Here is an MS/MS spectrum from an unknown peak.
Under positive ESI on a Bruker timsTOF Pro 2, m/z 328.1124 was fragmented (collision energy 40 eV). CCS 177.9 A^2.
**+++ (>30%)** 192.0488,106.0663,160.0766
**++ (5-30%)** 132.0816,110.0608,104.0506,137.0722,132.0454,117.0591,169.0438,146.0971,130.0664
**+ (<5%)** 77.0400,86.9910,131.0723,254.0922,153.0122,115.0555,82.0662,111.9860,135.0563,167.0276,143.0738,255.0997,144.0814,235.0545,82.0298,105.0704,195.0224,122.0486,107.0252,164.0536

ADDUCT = [M+H]+
FORMULA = C17H17N3O2S
SMILES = O=C1C(Sc2nc(=O)ccn2C2CC2)CCN1c1ccccc1
